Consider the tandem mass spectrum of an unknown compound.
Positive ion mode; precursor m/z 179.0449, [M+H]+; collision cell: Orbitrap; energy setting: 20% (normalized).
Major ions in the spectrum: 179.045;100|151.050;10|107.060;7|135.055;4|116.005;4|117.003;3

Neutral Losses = CO (carbon monoxide) to 151.050; CO2 (carbon dioxide) to 135.055
Formula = C8H6N2O3
Smiles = O=C(O)c1ccc2[nH][nH]c(=O)c2c1
